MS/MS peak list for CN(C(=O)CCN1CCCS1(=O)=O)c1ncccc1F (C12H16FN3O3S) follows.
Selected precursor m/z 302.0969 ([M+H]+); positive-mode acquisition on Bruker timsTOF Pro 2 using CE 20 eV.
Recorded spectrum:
127.067:65(C6H8FN2+)  134.028:100(C4H8NO2S+)  176.039:4(C6H10NO3S+)  181.078:7  302.098:17(C12H17FN3O3S+)
CCS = 157.8
